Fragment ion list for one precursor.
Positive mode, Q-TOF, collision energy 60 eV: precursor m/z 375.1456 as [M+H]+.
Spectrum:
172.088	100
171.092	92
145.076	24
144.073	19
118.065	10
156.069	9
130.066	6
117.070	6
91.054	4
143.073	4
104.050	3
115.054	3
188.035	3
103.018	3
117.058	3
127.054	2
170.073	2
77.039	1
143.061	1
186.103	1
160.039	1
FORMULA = C21H18N4O3
GROUPS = amide, imide, benzene ring, imidazole
SMILES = CC(NC(=O)c1ccc2c(c1)C(=O)N(C)C2=O)c1ccc(-n2ccnc2)cc1
NAME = N-{1-[4-(1H-imidazol-1-yl)phenyl]ethyl}-2-methyl-1,3-dioxo-2,3-dihydro-1H-isoindole-5-carboxamide
